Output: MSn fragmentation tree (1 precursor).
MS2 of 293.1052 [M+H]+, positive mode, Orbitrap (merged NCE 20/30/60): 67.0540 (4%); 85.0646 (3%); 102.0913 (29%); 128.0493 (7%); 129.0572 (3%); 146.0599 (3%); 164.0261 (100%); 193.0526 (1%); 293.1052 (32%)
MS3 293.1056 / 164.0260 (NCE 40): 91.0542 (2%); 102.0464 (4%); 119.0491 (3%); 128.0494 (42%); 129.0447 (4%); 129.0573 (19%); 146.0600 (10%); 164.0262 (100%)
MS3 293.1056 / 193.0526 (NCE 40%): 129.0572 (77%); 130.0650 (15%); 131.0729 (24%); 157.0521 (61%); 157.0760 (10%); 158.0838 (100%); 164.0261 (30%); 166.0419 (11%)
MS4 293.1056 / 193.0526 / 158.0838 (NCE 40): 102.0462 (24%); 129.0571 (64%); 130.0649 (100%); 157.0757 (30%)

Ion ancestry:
C15H18ClN2O2+, minus C6H11NO2 gives C9H7ClN+
C15H18ClN2O2+, minus C5H8O2 gives C10H10ClN2+, minus Cl gives C10H10N2+
{"formula": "C15H17ClN2O2", "smiles": "C1(CNC(=O)Cc2c[nH]c3cc(Cl)ccc23)CCOC1"}
